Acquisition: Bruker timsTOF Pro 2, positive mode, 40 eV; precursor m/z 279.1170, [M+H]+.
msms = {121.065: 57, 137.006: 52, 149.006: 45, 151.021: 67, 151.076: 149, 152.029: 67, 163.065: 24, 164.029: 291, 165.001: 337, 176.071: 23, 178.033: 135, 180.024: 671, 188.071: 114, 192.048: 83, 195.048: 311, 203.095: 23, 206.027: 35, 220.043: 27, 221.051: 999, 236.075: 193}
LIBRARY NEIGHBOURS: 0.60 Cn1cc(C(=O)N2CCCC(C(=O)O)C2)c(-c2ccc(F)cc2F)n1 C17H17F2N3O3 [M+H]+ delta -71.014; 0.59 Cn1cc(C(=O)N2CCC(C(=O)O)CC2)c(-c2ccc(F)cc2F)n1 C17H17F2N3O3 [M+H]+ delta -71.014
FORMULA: C14H18N2O2S
SMILES: CNCCc1nc(-c2ccc(OC)cc2OC)cs1
